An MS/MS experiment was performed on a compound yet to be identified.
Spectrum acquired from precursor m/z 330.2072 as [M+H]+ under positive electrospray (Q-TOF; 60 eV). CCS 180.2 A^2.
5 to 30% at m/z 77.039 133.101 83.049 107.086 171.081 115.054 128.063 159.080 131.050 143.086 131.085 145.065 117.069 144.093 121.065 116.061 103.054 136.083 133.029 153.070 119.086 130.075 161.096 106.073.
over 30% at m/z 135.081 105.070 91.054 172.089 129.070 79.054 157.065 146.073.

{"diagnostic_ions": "91.054 = benzyl/tropylium, 77.039 = phenyl", "formula": "C20H27NO3", "rdbe": "8", "smiles": "O1CCC(COc2cc(C)ccc2CNC(=O)CC2C=CCC2)C1", "name": "2-(cyclopent-2-en-1-yl)-N-({4-methyl-2-[(oxolan-3-yl)methoxy]phenyl}methyl)acetamide"}
